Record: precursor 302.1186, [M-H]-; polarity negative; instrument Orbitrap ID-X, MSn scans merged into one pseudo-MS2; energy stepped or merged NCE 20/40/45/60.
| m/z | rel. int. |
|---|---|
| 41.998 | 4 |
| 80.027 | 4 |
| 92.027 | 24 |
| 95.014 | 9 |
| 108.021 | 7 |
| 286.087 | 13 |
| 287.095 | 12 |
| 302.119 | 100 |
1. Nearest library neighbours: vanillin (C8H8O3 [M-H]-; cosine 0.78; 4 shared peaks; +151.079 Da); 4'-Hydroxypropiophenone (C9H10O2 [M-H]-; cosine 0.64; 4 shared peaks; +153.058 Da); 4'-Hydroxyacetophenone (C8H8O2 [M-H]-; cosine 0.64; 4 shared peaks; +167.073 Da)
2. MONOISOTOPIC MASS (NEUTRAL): 303.1259
3. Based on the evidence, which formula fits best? C20H17NO2
4. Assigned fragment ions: 287.095 C19H13NO2-, 286.087 C19H12NO2-, 92.027 C6H4O-, 41.998 CNO-
5. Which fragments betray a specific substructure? 41.998 = cyanate
6. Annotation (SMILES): c1ccc(NC(=O)c2cccc(OC)c2)cc1-c1ccccc1
